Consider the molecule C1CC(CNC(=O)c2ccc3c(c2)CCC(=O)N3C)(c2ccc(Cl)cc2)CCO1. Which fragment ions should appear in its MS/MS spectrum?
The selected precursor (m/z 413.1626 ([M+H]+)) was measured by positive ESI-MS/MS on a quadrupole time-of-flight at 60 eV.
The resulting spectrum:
115.0546   0.075 = C9H7+
117.0579   0.152 = C8H7N+
118.0653   0.096 = C8H8N+
132.0814   0.247 = C9H10N+
142.0656   0.096 = C10H8N+
160.0763   0.289 = C10H10NO+
188.0712   1.000 = C11H10NO2+
